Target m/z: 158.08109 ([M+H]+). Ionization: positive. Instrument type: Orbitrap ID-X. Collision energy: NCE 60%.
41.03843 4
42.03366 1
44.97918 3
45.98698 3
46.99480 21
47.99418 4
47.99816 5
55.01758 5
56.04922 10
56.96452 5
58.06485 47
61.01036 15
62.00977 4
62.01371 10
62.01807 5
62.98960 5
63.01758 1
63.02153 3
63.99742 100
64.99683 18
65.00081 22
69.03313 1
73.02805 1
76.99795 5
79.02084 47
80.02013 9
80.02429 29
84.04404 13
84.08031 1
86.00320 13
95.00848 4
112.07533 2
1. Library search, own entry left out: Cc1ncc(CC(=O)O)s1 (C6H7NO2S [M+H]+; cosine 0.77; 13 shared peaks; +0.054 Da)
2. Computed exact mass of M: 157.0739
3. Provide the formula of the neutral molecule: C7H11NO3
4. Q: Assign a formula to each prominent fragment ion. 84.04404 C4H6NO+; 58.06485 C3H8N+; 56.04922 C3H6N+; 55.01758 C3H3O+; 41.03843 C3H5+
5. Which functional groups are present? carboxylic acid; lactam
6. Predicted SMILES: CCN1CC(C(=O)O)CC1=O
